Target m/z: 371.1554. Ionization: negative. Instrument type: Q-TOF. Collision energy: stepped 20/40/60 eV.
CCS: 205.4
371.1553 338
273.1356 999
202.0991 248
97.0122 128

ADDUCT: [M-H]-
FORMULA: C19H24N4O2S
SMILES: CCNC(=O)c1ccc(N2CCC(NC(=O)c3ccc(C)s3)CC2)nc1
NAME: N-ethyl-6-[4-(5-methylthiophene-2-amido)piperidin-1-yl]pyridine-3-carboxamide
